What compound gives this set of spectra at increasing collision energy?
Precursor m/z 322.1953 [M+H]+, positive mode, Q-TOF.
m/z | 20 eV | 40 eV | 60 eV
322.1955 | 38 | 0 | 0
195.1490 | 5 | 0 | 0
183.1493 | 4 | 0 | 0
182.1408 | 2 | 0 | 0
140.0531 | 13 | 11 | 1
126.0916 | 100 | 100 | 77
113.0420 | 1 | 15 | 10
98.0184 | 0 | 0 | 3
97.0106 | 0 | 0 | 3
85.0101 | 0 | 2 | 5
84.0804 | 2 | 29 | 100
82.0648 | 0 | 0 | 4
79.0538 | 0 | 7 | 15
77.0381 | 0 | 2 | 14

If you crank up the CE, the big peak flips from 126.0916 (C7H12NO+) to 84.0804 (C5H10N+).
Q: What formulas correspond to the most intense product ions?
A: 140.0531 C7H10NS+, 126.0916 C7H12NO+, 84.0804 C5H10N+, 79.0538 C6H7+, 77.0381 C6H5+
Q: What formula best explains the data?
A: C17H27N3OS
Q: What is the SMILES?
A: c1(C(C)C)cnc(CN2CCCC2CN(C(C)=O)C2CC2)s1
